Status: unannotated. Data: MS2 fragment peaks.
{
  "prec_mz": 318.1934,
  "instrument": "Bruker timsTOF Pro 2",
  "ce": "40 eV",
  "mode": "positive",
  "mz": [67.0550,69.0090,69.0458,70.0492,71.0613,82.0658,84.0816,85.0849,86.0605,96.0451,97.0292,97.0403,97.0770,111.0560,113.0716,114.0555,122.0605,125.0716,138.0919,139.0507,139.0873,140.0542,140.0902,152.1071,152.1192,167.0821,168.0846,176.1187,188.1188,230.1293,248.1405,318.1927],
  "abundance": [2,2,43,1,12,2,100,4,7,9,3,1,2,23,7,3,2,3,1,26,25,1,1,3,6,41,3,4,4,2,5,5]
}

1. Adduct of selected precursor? [M+H]+
2. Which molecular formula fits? C16H23N5O2
3. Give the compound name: rac-4-(3-ethyl-1,2,4-oxadiazol-5-yl)-N-[(1R,2S)-2-(1H-imidazol-1-yl)cyclopentyl]butanamide
4. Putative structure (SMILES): CCc1noc(CCCC(=O)NC2CCCC2n2ccnc2)n1
